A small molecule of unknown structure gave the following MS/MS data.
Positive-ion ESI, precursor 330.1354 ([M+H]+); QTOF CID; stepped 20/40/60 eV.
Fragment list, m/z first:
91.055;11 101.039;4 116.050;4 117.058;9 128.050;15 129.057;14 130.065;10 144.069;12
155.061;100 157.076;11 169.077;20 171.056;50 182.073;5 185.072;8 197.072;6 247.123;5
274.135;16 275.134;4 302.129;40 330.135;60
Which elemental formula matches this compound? C19H15N5O
Can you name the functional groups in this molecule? amide, benzene ring, pyridine
Can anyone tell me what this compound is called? 1-benzyl-N-(isoquinolin-5-yl)-1H-1,2,3-triazole-4-carboxamide
Which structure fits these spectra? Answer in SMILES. O=C(Nc1cccc2cnccc12)c1cn(Cc2ccccc2)nn1
